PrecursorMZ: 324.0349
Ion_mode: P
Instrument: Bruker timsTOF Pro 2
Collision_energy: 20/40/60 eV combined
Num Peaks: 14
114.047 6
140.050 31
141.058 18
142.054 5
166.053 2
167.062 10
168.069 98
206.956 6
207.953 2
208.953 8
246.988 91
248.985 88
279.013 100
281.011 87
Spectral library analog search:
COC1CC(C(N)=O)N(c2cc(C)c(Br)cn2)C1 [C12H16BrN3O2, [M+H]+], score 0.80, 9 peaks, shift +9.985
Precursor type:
[M+H]+
Suggest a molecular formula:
C13H14BrN3O2
Structural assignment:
COC1CC(C(N)=O)N(c2ccc(C#N)cc2Br)C1
